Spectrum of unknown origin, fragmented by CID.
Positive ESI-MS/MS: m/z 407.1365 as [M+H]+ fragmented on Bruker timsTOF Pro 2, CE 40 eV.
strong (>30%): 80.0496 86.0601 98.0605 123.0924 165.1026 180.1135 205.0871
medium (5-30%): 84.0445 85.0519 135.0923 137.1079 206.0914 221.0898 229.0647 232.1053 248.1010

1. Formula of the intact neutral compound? C16H21F3N4O3S
2. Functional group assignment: nitrile; sulfonamide; morpholine; pyrazole; trifluoromethyl
3. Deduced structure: n1c(C)c(C2COCCN2S(=O)(=O)CC2(C#N)CC2)c(C)n1CC(F)(F)F
